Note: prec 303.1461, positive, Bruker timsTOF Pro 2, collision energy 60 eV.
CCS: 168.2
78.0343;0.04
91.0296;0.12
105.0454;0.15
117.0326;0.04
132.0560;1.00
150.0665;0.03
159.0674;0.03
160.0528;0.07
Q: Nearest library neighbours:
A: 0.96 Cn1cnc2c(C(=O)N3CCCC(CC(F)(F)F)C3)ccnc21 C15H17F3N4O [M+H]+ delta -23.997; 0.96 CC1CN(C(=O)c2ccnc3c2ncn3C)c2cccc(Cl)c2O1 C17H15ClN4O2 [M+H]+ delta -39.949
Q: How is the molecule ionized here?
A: [M+H]+
Q: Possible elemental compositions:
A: C15H18N4O3 (+3.1 ppm), C12H22ClF3N2O (+5.1 ppm), C11H22F3N2O2P (+5.7 ppm), C10H19ClN8O (+5.9 ppm); 32 CHNOPSFCl formulas within 10 ppm
Q: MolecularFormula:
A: C15H18N4O3
Q: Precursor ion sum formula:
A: C15H19N4O3+
Q: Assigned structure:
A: Cn1cnc2c(C(=O)N3CCOC4(CCOC4)C3)ccnc21
